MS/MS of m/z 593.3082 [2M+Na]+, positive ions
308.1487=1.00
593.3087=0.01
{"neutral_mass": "285.1590", "formula": "C15H19N5O", "precursor_ion": "C30H38N10NaO2+", "instrument": "Bruker timsTOF Pro 2", "collision_energy": "20/40/60 eV combined", "ccs": "254.6"}
